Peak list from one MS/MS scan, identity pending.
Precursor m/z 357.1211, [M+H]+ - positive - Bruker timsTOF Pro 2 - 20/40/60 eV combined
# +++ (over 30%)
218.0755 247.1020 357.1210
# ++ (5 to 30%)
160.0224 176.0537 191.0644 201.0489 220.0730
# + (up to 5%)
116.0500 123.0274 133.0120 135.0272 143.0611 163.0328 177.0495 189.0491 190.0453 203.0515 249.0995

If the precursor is [M+H]+, then M = 357.1211 - 1.0073 = 356.1138 Da.
The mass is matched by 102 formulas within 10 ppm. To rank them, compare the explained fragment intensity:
C15H21FN4OS2 -0.7 ppm, 100%
C17H16F4N2O2 -2.7 ppm, 100%
C10H16N10O3S +3.0 ppm, 100%
C16H22FN2O2PS +4.1 ppm, 100%
C18H20N4S2 +2.5 ppm, 98%
Tie-break: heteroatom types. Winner C18H20N4S2 (+2.5 ppm, RDBE 11); runner-up C17H16F4N2O2 needs more element kinds.
Given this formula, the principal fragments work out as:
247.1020 C12H15N4S+, loss of C6H6S
218.0755 C11H12N3S+, loss of C7H9NS
201.0489 C11H9N2S+, loss of C7H12N2S
191.0644 C10H11N2S+, loss of C8H10N2S
189.0491 C10H9N2S+, loss of C8H12N2S
Fragment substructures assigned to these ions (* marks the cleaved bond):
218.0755 *Cc1nc(N)c2c3c(sc2n1)CCCC3
201.0489 *Cc1nc(*)c2c3c(sc2n1)CCCC3
191.0644 *c1nc(*)c2c3c(sc2n1)CCCC3
189.0491 *c1nc(*)c2c3c(sc2n1)CCCC3
The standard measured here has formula C18H20N4S2 and structure Nc1nc(CN2CCc3sccc3C2)nc2sc3c(c12)CCCC3.
